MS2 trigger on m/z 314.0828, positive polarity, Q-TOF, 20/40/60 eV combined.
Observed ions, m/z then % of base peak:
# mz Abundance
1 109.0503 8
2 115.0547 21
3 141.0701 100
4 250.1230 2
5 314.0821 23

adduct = [M+Na]+
neutral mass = 291.0929
formula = C15H17NO3S
smiles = CNC(=O)C(C)S(=O)(=O)Cc1cccc2ccccc12
